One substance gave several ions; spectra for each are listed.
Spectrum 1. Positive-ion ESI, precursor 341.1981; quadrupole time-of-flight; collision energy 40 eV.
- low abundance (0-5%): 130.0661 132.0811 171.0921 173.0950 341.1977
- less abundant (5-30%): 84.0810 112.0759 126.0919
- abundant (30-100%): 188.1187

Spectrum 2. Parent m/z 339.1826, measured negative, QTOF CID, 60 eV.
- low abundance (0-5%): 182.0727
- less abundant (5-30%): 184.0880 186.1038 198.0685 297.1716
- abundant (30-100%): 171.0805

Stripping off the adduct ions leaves 340.1908 from 341.1981 as [M+H]+; 340.1899 from 339.1826 as [M-H]-.
FORMULA: C19H24N4O2
FRAGMENTS: from the [M+H]+ precursor, 188.1187 C11H14N3+; 126.0919 C7H12NO+; 112.0759 C6H10NO+; 84.0810 C5H10N+
SMILES: CC(=O)N1CCC(C(=O)Nc2cc(-c3ccccc3C)nn2C)CC1
NAME: 1-acetyl-N-[1-methyl-3-(2-methylphenyl)-1H-pyrazol-5-yl]piperidine-4-carboxamide
